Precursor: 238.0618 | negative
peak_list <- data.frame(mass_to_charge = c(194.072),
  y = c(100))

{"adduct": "[M-H]-", "formula": "C13H9N3O2", "fragments": "194.072 C12H8N3-", "smiles": "O=C(O)c1cccnc1-n1cnc2ccccc21", "name": "2-(1H-benzimidazol-1-yl)nicotinic acid", "instrument": "Orbitrap ID-X", "collision_energy": "20% (normalized)"}
